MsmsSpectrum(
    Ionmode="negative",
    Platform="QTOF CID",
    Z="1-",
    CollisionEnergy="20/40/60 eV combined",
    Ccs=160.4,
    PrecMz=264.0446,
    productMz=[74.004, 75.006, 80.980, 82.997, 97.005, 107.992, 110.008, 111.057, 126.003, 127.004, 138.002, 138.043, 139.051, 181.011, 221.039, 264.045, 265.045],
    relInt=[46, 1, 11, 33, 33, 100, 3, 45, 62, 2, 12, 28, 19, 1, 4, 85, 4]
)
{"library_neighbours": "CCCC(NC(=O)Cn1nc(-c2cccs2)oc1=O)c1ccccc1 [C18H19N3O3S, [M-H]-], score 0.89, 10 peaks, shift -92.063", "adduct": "[M-H]-", "candidate_formulas": "C11H11N3O3S (-0.9 ppm), C7H15F3NO2PS (+2.1 ppm), C8H9F2N3O5 (+3.2 ppm), C8H10ClF2N5O (-8.7 ppm); 34 CHNOPSFCl formulas within 10 ppm", "formula": "C11H11N3O3S", "groups": "amide; thiophene", "smiles": "C=CCNC(=O)Cn1nc(-c2cccs2)oc1=O", "name": "2-[2-oxo-5-(thiophen-2-yl)-2,3-dihydro-1,3,4-oxadiazol-3-yl]-N-(prop-2-en-1-yl)acetamide"}
